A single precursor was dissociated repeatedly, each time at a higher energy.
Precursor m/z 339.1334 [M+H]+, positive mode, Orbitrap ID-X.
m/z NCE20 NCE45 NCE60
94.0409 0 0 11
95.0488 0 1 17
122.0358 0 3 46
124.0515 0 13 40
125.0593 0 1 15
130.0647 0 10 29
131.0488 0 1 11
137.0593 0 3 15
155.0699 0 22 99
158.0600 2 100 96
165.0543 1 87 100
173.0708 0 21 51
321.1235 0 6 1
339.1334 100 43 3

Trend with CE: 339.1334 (C19H19N2O4+) dominant early, 165.0543 (C9H9O3+) dominant late.
1. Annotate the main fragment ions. 173.0708 C10H9N2O+, 165.0543 C9H9O3+, 158.0600 C10H8NO+, 137.0593 C8H9O2+, 131.0488 C9H7O+, 130.0647 C9H8N+, 125.0593 C7H9O2+, 124.0515 C7H8O2+
2. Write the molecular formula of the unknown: C19H18N2O4
3. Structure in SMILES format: COc1cc(OC)cc(C(=O)NCc2ccc(-c3ccoc3)nc2)c1
